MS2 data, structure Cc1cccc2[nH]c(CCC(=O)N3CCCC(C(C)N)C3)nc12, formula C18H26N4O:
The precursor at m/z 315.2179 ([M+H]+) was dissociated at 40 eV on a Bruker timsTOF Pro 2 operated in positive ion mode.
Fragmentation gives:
LARGE: [145.0769 [C9H9N2+], 187.0876 [C11H11N2O+]]
MEDIUM: [159.0929 [C10H11N2+]]
SMALL: [112.1129 [C7H14N+]]
